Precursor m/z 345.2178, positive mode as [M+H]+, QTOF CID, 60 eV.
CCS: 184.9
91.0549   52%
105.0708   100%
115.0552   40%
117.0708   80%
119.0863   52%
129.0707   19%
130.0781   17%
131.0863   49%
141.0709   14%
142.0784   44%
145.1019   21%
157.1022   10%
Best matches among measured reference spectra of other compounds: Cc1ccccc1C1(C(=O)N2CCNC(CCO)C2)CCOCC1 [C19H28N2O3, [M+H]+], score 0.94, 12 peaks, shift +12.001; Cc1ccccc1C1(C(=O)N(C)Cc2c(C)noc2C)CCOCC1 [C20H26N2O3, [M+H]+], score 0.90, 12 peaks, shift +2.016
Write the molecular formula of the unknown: C20H28N2O3
What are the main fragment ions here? 145.1019 C11H13+; 142.0784 C11H10+; 131.0863 C10H11+; 119.0863 C9H11+; 117.0708 C9H9+; 115.0552 C9H7+; 105.0708 C8H9+; 91.0549 C7H7+
Top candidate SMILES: Cc1ccccc1C1(C(=O)N2CC3OCCN(C)C3C2)CCOCC1
